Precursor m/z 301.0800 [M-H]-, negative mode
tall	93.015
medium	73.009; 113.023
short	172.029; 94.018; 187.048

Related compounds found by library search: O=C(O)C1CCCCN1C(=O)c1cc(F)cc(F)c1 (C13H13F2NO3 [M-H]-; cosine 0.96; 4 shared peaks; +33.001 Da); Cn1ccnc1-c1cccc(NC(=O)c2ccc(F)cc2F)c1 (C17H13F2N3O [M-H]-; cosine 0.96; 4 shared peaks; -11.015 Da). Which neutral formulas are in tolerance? C16H12F2N2O2 (+2.0 ppm), C16H15FN2OS (-5.4 ppm), C10H17ClF2N2O4 (+9.2 ppm), C22H10N2 (+9.5 ppm); 53 CHNOPSFCl formulas within 10 ppm. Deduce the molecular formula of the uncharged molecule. C16H12F2N2O2. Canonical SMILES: C(=O)(Nc1ccc2c(c1)CC(=O)N2C)c1cc(F)ccc1F. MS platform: Bruker timsTOF Pro 2. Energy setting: 60 eV. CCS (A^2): 170.9.
